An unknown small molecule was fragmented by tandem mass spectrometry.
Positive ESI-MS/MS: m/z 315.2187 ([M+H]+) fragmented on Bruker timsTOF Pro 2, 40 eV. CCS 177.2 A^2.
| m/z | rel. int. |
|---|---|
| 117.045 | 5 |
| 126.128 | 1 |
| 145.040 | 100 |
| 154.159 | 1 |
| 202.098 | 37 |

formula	C18H26N4O
groups	amide; tertiary amine; benzene ring; piperidine; pyrazole
smiles	CC1CC(C)CN(CCCNC(=O)c2cccc3[nH]ncc23)C1
